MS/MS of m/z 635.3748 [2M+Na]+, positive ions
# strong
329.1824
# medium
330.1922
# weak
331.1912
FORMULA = C17H26N2O3
PRECURSOR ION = C34H52N4NaO6+
INSTRUMENT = Bruker timsTOF Pro 2
COLLISION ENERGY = 20 eV
